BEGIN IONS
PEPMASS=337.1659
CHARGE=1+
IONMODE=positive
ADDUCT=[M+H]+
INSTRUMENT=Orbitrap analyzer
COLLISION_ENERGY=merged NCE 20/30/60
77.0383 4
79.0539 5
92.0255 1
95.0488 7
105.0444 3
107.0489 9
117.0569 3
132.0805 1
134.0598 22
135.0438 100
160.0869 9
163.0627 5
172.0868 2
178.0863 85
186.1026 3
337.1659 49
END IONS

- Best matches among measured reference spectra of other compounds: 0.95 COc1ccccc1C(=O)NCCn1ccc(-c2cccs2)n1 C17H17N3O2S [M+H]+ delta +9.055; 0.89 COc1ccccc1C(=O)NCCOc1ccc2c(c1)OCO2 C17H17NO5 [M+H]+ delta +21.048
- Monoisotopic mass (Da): 336.1586
- Possible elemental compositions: C19H20N4O2 (0.0 ppm), C13H25ClF4N2O (-1.6 ppm), C16H21FN4O3 (-3.4 ppm), C14H20F4N4O (+3.9 ppm); 23 CHNOPSFCl formulas within 5 ppm
- From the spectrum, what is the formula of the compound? C19H20N4O2
- Peak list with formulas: 178.0863 C10H12NO2+, 135.0438 C8H7O2+, 134.0598 C8H8NO+
- Structure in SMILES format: n1(CCNC(=O)c2ccccc2OC)nc(-c2cccnc2)cc1C
